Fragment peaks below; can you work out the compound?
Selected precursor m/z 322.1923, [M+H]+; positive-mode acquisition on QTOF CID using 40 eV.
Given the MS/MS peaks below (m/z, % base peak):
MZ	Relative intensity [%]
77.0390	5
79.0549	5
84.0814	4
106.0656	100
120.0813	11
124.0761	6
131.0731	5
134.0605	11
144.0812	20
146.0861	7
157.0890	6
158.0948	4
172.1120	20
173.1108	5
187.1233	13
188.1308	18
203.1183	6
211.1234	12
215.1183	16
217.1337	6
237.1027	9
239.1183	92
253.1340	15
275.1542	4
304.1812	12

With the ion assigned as [M+H]+, the free molecule has mass 322.1923 - 1.0073 = 321.1850.
10 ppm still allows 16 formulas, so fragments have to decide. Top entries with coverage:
C17H24FN3O2 -0.7 ppm, 60%
C20H23N3O +2.8 ppm, 95%
C10H21F2N9O +4.1 ppm, 87%
C13H20FN9 +7.6 ppm, 52%
C17H27N3OS -7.7 ppm, 61%
Preferred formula C20H23N3O -- +2.8 ppm, RDBE 11, strongest fragment support.
Taking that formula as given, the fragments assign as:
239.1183 C15H15N2O+, loss of C5H9N
188.1308 C12H16N2+, loss of C8H8NO
172.1120 C12H14N+, loss of C8H10N2O
144.0812 C10H10N+, loss of C10H14N2O
106.0656 C7H8N+, loss of C13H16N2O
Fragments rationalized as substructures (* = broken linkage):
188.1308 *N1CC2CCCN2Cc2ccccc21
172.1120 *CC1CCCN1Cc1ccccc1*
106.0656 *c1cc(CC)ccn1
Formula C20H23N3O - structure CCc1ccnc(C(=O)N2CC3CCCN3Cc3ccccc32)c1.
